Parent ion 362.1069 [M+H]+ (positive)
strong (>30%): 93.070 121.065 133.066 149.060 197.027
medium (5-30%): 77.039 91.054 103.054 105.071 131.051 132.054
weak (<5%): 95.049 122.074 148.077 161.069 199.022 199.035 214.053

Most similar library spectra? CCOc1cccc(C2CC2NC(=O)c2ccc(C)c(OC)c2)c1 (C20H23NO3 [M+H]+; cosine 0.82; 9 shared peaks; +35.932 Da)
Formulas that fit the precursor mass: C19H15N5OS (-0.3 ppm), C18H19NO5S (+3.4 ppm), C11H22ClF2N5S2 (+6.4 ppm), C13H19F4NO4S (+7.0 ppm); 96 CHNOPSFCl formulas within 10 ppm
Composition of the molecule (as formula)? C18H19NO5S
Q: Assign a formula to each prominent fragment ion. 197.027 C9H9O3S+; 149.060 C9H9O2+; 133.066 C9H9O+; 121.065 C8H9O+; 93.070 C7H9+
Proposed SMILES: c1ccc(CNS(=O)(=O)c2ccc3c(c2)CC(C)O3)c(CC(=O)O)c1
Instrument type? Bruker timsTOF Pro 2
Energy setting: 40 eV
CCS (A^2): 183.9
